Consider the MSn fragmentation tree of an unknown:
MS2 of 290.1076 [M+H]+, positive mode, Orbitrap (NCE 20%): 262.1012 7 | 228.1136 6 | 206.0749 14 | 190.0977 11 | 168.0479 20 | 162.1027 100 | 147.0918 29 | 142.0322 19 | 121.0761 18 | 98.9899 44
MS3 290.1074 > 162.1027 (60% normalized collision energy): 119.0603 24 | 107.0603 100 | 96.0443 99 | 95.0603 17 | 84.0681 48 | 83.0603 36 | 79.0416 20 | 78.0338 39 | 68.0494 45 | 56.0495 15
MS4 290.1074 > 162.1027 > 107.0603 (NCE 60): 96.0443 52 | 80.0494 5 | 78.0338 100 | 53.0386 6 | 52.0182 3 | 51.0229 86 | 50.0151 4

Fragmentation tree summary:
C13H16N5OS+ -(C4H4N2OS)-> C9H12N3+ -(C3H5N)-> C6H7N2+
Question: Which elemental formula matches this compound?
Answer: C13H15N5OS
Question: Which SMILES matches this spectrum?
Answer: Cc1nnsc1C(=O)N1CCN(c2ccccn2)CC1
